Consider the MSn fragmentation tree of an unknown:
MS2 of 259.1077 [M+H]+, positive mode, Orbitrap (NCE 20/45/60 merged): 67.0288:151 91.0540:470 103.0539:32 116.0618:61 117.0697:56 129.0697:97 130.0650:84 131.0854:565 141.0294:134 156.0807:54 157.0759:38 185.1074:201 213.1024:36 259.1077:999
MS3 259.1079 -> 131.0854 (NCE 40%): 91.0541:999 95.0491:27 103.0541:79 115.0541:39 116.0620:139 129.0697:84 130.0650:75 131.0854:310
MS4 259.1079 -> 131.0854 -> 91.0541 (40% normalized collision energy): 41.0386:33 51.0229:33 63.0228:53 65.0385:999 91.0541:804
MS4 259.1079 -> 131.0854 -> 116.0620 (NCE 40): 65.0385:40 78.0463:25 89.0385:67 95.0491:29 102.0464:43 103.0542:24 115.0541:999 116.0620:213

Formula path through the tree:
C14H15N2O3+ -(C4H4N2O3)-> C10H11+ -(C3H4)-> C7H7+
C14H15N2O3+ -(C4H4N2O3)-> C10H11+ -(CH3)-> C9H8+
Which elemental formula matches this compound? C14H14N2O3
Can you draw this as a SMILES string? O=C(O)c1coc(N2CCC(c3ccccc3)C2)n1
